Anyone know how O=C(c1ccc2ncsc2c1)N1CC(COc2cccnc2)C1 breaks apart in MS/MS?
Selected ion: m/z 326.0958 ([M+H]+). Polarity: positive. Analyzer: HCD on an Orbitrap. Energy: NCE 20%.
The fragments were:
96.0442 = 14 [C5H6NO+]
148.0754 = 3 [C9H10NO+]
162.0007 = 28 [C8H4NOS+]
231.0587 = 4 [C12H11N2OS+]
308.0852 = 2 [C17H14N3OS+]
326.0956 = 100 [C17H16N3O2S+]
